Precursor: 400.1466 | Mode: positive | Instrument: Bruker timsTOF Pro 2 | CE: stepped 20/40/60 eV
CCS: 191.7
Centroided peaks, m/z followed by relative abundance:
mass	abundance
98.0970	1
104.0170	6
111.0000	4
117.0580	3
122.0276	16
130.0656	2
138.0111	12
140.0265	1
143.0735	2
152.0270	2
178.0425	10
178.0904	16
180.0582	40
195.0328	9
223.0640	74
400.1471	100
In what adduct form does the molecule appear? [M+H]+. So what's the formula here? C18H26ClN3O3S. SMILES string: CC1(C)CCN(C(=O)NC2CCN(c3ccc(Cl)cc3)C2)CCS1(=O)=O.
